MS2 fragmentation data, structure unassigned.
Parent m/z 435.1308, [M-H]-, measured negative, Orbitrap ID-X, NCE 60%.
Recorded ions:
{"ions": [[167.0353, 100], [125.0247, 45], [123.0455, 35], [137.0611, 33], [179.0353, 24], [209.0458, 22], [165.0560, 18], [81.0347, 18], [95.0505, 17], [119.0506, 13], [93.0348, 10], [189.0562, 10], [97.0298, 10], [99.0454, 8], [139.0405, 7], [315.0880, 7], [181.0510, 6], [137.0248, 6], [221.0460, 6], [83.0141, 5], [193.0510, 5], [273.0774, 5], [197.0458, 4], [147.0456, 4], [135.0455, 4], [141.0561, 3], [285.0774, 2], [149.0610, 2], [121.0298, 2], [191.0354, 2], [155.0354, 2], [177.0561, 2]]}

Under [M-H]-, neutral M equals 435.1308 + 1.0073 = 436.1381 Da.
120 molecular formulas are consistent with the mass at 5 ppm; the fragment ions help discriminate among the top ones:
C22H20N4O6 -0.5 ppm, 100%
C14H24N6O8S +1.0 ppm, 100%
C21H24O10 +2.6 ppm, 100%
Result: C21H24O10 (+2.6 ppm, RDBE 10). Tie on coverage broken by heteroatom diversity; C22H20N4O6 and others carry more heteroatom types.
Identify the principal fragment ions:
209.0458 C10H9O5-, loss of C11H14O5
179.0353 C9H7O4-, loss of C12H16O6
167.0353 C8H7O4-, loss of C13H16O6
165.0560 C9H9O3-, loss of C12H14O7
137.0611 C8H9O2-, loss of C13H14O8
125.0247 C6H5O3-, loss of C15H18O7
123.0455 C7H7O2-, loss of C14H16O8
Product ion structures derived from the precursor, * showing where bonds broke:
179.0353 *CCC(=O)c1c(O)cc(O)c(*)c1O
167.0353 *CC(=O)c1c(O)cc(O)c(*)c1O
125.0247 *c1c(O)cc(O)c(*)c1O
Pretty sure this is Nothofagin, C21H24O10, SMILES O=C(CCc1ccc(O)cc1)c1c(O)cc(O)c(C2OC(CO)C(O)C(O)C2O)c1O.
Biosynthetic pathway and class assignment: Shikimates and Phenylpropanoids; Flavonoids
Most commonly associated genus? Aspalathus
